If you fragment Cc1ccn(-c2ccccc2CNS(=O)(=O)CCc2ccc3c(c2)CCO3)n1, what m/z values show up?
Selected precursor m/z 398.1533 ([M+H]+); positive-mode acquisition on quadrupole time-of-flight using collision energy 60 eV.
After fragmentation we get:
171.0927: 645 [C11H11N2+]
170.0844: 116
169.0768: 121 [C11H9N2+]
156.0691: 792
154.0656: 507 [C11H8N+]
147.0811: 668 [C10H11O+]
144.0817: 999
143.0736: 215
132.0600: 218
130.0659: 840
129.0620: 316
128.0589: 467
127.0545: 424 [C10H7+]
119.0859: 217 [C9H11+]
118.0661: 182
117.0664: 321
107.0497: 202 [C7H7O+]
103.0548: 409 [C8H7+]
91.0545: 447 [C7H7+]
77.0389: 148 [C6H5+]
CCS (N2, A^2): 185.9
